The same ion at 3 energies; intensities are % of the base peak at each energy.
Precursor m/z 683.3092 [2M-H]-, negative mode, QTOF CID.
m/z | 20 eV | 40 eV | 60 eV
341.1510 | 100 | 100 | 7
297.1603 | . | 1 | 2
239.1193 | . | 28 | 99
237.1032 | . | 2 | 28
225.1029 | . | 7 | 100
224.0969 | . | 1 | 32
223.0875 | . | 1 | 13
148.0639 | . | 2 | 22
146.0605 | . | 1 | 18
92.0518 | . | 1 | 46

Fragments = 341.1510 C19H21N2O4-, 92.0518 C6H6N-
Formula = C19H22N2O4
Smiles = Cc1ncc(C(=O)O)cc1C(=O)N(Cc1ccccc1)CC(C)(C)O
Name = 5-[benzyl(2-hydroxy-2-methylpropyl)carbamoyl]-6-methylpyridine-3-carboxylic acid
